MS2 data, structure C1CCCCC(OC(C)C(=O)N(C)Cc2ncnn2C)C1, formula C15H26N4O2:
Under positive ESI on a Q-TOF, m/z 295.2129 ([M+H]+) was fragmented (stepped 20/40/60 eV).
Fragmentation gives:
84.056 | 100
96.056 | 3
97.102 | 10
127.098 | 90
153.114 | 3
181.109 | 2
199.120 | 67
295.213 | 5
Ion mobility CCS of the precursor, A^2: 172.8
